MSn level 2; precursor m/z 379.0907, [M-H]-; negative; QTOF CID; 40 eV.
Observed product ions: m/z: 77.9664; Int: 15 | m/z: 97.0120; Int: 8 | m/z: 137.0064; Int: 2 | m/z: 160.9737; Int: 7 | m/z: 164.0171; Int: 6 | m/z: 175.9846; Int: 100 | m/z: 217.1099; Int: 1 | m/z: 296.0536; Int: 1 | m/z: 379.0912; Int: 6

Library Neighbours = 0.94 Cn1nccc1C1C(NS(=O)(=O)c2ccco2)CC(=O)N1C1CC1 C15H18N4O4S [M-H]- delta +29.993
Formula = C16H20N4O3S2
Precursor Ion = C16H19N4O3S2-
Rdbe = 9
Name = N-[(2R,3R)-1-cyclopropyl-2-(1-methyl-1H-pyrazol-5-yl)-5-oxopyrrolidin-3-yl]-4-methylthiophene-2-sulfonamide
Smiles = Cc1csc(S(=O)(=O)NC2CC(=O)N(C3CC3)C2c2ccnn2C)c1
